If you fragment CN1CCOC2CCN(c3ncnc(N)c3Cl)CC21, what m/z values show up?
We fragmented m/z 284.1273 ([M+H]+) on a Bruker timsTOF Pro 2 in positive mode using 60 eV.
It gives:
(100.9902 | 95)  (129.0091 | 42)  (142.0172 | 39)(C5H5ClN3+)
(144.0189 | 28)  (157.0280 | 51)(C5H6ClN4+)  (164.0826 | 30)
(169.0279 | 100)(C6H6ClN4+)  (181.0274 | 36)(C7H6ClN4+)  (200.0591 | 57)
(209.0587 | 37)(C9H10ClN4+)  (227.0696 | 73)(C9H12ClN4O+)
Collision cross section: 157.2
